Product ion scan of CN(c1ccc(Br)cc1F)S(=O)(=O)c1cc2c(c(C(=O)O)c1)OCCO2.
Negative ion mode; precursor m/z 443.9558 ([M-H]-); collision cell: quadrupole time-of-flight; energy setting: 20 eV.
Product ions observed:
197.998 78
201.969 422
265.929 558
399.967 999
